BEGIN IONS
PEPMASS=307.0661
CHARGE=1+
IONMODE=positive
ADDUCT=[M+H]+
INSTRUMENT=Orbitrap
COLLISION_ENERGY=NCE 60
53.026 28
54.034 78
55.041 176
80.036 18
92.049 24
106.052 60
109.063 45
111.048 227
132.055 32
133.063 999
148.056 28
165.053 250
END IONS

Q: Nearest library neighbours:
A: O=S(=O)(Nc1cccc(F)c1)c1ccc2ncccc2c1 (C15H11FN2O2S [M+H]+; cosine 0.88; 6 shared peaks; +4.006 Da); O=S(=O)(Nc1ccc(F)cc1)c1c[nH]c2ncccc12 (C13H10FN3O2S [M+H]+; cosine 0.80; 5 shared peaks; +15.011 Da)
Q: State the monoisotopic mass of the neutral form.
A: 306.0587
Q: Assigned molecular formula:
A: C13H11FN4O2S
Q: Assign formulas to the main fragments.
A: 133.063 C7H7N3+; 132.055 C7H6N3+
Q: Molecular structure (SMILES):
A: Cc1nnc2ccc(S(=O)(=O)Nc3ccc(F)cc3)cn12
